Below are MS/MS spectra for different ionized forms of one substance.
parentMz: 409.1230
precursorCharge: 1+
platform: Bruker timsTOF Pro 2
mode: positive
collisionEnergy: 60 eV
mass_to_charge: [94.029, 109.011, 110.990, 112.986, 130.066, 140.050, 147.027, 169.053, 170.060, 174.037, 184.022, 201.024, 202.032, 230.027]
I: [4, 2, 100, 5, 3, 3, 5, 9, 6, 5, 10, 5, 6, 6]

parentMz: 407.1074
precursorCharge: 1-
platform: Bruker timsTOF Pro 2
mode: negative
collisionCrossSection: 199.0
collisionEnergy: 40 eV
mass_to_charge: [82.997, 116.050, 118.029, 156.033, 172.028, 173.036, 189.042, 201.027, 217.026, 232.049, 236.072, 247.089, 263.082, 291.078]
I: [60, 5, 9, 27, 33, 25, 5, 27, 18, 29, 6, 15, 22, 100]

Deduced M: 408.1157 from 409.1230 as [M+H]+, 408.1147 from 407.1074 as [M-H]-.
So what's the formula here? C22H20N2O4S
Fragment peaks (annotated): from the [M-H]- precursor, 291.078 C17H11N2O3-; 263.082 C16H11N2O2-; 247.089 C16H11N2O-; 232.049 C11H8N2O4-; 82.997 C4H3S-
Resolved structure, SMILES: COC(=O)C(Cc1ccccc1)NC(=O)c1cccc(NC(=O)c2cccs2)c1
